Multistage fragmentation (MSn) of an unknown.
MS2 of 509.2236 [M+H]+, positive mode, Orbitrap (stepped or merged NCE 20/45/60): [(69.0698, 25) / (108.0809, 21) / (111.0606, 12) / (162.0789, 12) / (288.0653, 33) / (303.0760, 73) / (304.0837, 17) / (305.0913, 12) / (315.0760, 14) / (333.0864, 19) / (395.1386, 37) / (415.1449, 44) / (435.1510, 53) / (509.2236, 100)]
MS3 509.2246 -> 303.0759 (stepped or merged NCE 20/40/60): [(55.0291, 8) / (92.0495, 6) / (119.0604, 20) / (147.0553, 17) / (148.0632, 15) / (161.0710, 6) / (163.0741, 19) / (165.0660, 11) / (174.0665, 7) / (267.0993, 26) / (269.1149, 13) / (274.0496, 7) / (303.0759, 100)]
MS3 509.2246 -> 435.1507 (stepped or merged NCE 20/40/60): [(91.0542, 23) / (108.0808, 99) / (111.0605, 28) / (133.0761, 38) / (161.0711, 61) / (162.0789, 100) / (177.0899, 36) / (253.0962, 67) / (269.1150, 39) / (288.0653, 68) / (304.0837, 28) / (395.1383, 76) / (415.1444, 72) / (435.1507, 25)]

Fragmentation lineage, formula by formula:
C24H32ClF2N6O2+ -(C11H20F2O)-> C13H12ClN6O+
C24H32ClF2N6O2+ -(C4H10O)-> C20H22ClF2N6O+
{"formula": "C24H31ClF2N6O2", "class": "Organoheterocyclic compounds > Benzimidazoles", "smiles": "c1cc(Nc2nc(N3CC(C)C(F)(F)C(C)C3)ncc2Cl)cc2c1n(C)c(=O)n2CCC(C)(C)O"}
